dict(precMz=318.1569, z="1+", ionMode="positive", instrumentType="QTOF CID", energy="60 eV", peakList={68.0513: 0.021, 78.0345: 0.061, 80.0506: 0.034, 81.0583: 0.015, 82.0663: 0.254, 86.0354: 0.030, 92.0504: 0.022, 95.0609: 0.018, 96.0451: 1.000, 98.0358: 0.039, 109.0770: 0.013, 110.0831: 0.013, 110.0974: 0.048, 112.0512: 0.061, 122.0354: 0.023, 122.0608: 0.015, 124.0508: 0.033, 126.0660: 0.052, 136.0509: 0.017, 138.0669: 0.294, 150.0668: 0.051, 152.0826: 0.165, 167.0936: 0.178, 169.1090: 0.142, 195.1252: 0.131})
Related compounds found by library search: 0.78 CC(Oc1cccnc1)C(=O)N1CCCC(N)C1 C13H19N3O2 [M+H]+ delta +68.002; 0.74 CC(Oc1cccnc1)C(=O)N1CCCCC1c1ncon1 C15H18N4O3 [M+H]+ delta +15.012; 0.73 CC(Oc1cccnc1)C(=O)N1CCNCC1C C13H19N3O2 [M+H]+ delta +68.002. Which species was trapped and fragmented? [M+H]+. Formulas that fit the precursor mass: C14H27Cl2F2N (+2.4 ppm), C15H19N5O3 (+2.6 ppm), C13H16FN9 (-5.2 ppm), C15H22ClF2N3 (+8.2 ppm); 31 CHNOPSFCl formulas within 10 ppm. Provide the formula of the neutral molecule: C15H19N5O3. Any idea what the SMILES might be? CC(Oc1cccnc1)C(=O)N1CCC(c2nc(=O)[nH][nH]2)CC1.
